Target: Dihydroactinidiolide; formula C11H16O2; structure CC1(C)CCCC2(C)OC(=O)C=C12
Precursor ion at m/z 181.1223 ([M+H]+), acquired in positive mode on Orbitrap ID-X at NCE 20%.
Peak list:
peak(95.085, 5) <C7H11+>
peak(107.085, 7) <C8H11+>
peak(121.101, 4) <C9H13+>
peak(135.117, 17) <C10H15+>
peak(139.075, 3) <C8H11O2+>
peak(145.101, 3) <C11H13+>
peak(163.112, 15) <C11H15O+>
peak(181.122, 100) <C11H17O2+>
